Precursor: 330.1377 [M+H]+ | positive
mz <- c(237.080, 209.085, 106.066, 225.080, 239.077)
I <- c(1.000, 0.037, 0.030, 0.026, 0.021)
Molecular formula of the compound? C18H20ClN3O. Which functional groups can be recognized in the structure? lactam; tertiary amine; benzene ring; pyridine; aryl chloride. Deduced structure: CN(CCc1ccncc1)C1CCN(c2ccccc2Cl)C1=O. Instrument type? Bruker timsTOF Pro 2. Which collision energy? 20 eV. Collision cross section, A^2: 173.1.
